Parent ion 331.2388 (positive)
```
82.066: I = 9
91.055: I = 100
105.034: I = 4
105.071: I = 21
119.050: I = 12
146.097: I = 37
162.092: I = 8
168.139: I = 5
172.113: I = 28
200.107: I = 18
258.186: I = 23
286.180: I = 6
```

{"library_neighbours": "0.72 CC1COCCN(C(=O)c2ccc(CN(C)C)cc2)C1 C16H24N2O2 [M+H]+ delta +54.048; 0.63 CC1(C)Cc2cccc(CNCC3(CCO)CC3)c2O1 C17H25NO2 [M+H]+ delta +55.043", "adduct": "[M+H]+", "formula": "C20H30N2O2", "precursor_ion": "C20H31N2O2+", "fragments": "258.186 C17H24NO+, 200.107 C13H14NO+, 172.113 C12H14N+, 146.097 C10H12N+, 119.050 C8H7O+, 105.071 C8H9+, 91.055 C7H7+, 82.066 C5H8N+", "smiles": "CN(C)Cc1ccc(C(=O)N2CCC(OC3CCCC3)CC2)cc1", "instrument": "Bruker timsTOF Pro 2", "collision_energy": "40 eV", "ccs": "201.6"}
